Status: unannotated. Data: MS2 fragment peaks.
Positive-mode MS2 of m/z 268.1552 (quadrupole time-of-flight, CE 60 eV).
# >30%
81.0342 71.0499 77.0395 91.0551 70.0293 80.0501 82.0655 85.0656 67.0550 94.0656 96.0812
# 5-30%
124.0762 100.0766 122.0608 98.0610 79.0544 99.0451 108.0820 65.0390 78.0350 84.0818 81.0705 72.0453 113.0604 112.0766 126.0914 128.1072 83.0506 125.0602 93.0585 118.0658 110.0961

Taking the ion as [M+H]+, the neutral mass is 268.1552 - 1.0073 = 267.1479 Da.
A 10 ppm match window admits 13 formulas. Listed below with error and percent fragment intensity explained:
C15H17N5 -1.8 ppm, 63%
C14H21NO4 +3.2 ppm, 100%
C12H18FN5O -6.0 ppm, 98%
C7H18FN7O3 +9.0 ppm, 54%
m/z 99.0451 -> C5H7O2+ (from C14H21NO4); no match within C12H18FN5O.
Top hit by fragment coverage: C14H21NO4 [+3.2 ppm, RDBE 5]
Subformula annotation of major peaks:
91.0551 C7H7+, loss of C7H15NO4
81.0342 C5H5O+, loss of C9H17NO3
77.0395 C6H5+, loss of C8H17NO4
71.0499 C4H7O+, loss of C10H15NO3
70.0293 C3H4NO+, loss of C11H18O3
The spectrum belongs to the C14H21NO4 compound COC(=O)C1CCC1C(=O)N1CCOCC2(CC2)C1.
